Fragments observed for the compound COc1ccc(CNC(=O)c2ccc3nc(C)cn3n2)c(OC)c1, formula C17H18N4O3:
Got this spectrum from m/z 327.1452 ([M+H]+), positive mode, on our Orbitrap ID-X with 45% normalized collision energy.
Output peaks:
151.0753	100	C9H11O2+
121.0648	25	C8H9O+
134.0713	14	C7H8N3+
139.0754	11	C8H11O2+
189.0771	4	C9H9N4O+
327.1456	3	C17H19N4O3+
91.0542	3	C7H7+
149.0710	2
152.0706	2	C8H10NO2+
